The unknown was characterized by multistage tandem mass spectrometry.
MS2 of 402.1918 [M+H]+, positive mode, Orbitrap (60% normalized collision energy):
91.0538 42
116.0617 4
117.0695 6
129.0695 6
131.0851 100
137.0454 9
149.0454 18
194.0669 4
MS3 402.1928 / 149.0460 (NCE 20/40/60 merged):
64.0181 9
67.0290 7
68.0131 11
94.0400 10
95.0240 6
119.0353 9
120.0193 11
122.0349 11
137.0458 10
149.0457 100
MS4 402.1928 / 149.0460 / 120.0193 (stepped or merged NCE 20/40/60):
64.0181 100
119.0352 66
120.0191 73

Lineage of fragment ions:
C23H24N5O2+, minus C17H19NO gives C6H5N4O+, minus CH3N gives C5H2N3O+
What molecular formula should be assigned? C23H23N5O2. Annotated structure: C(CCCc1ccccc1)(NC(=O)Cn1ncc2c(=O)[nH]cnc21)c1ccccc1.
